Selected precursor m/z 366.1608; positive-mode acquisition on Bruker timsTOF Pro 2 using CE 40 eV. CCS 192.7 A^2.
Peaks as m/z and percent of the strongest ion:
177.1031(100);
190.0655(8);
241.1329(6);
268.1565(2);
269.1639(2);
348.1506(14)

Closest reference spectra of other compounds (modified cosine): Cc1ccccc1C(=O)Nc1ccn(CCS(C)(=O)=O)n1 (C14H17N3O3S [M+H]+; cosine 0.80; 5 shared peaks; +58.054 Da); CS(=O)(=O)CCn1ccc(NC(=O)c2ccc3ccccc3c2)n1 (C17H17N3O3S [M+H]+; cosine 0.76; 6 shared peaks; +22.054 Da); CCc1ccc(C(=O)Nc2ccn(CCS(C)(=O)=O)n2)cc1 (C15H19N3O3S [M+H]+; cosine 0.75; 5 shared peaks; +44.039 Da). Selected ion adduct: [M+H]+. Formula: C16H23N5O3S. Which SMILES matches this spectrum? CS(=O)(=O)CCn1ccc(NC(=O)c2cc(C3CCCCC3)n[nH]2)n1.
